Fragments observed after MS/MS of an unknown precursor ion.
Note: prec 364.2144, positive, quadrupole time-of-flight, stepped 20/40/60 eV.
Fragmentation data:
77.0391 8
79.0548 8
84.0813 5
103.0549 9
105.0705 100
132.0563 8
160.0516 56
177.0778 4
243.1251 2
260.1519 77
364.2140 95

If [M+H]+ is correct, the neutral compound is 364.2144 - 1.0073 = 363.2071 Da.
Note: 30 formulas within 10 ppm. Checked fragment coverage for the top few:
C18H26FN5O2 +0.2 ppm, 100%
C21H25N5O +3.3 ppm, 100%
C18H29N5OS -5.9 ppm, 100%
Tie-break: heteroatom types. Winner C21H25N5O (+3.3 ppm, RDBE 12); runner-up C18H26FN5O2 needs more element kinds.
Working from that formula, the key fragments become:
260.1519 C13H18N5O+, loss of C8H8
160.0516 C8H6N3O+, loss of C13H20N2
132.0563 C7H6N3+, loss of C14H20N2O
105.0705 C8H9+, loss of C13H17N5O
103.0549 C8H7+, loss of C13H19N5O
79.0548 C6H7+, loss of C15H19N5O
77.0391 C6H5+, loss of C15H21N5O; phenyl
Assign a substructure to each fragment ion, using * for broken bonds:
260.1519 *N1CCC(NC(=O)c2cnc3n[nH]c(C)c3c2)CC1
160.0516 *C(=O)c1cnc2n[nH]c(C)c2c1
132.0563 *c1cnc2n[nH]c(C)c2c1
105.0705 *C(C)c1ccccc1
The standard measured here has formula C21H25N5O and structure N(C(=O)c1cnc2n[nH]c(C)c2c1)C1CCN(C(C)c2ccccc2)CC1.
